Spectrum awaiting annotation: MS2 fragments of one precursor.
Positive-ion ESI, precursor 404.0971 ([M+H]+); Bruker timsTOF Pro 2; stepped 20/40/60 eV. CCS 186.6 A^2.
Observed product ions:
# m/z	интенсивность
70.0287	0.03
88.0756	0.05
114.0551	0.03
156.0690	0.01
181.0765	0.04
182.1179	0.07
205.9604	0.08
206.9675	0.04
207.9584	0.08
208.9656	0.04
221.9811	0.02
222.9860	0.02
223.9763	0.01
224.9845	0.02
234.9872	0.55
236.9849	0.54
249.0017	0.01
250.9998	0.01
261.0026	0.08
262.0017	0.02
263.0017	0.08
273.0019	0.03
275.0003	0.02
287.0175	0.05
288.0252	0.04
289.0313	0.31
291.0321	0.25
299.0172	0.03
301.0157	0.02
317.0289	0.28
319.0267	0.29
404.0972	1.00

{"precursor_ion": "C19H23BrN3O2+", "neutral_losses": "C4H9NO (morpholine) to 317.0289", "formula": "C19H22BrN3O2", "name": "8-bromo-2-[4-(morpholine-4-carbonyl)piperidin-1-yl]quinoline", "smiles": "O=C(C1CCN(c2ccc3cccc(Br)c3n2)CC1)N1CCOCC1"}
